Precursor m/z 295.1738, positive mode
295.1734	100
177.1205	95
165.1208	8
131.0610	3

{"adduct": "[M+H]+", "candidate_formulas": "C15H20F2N4 (+3.1 ppm), C14H24F2O4 (+7.7 ppm), C14H22N4O3 (-9.1 ppm), C10H23FN6OS (+9.2 ppm); 17 CHNOPSFCl formulas within 10 ppm", "formula": "C15H20F2N4", "smiles": "C1CN(Cc2nc3ccccc3[nH]2)CCN(CC(F)F)C1", "name": "2-{[4-(2,2-difluoroethyl)-1,4-diazepan-1-yl]methyl}-1H-1,3-benzodiazole", "instrument": "Bruker timsTOF Pro 2", "collision_energy": "20 eV", "ccs": "162.5"}
